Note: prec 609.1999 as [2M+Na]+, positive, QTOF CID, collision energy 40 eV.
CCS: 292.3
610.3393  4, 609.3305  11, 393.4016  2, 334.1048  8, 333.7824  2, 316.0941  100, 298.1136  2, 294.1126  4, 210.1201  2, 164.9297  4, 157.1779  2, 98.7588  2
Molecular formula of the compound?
C18H15NO3
Structure, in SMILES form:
o1c(C(=O)Nc2ccc(C)cc2)cc(=O)c2cc(C)ccc12
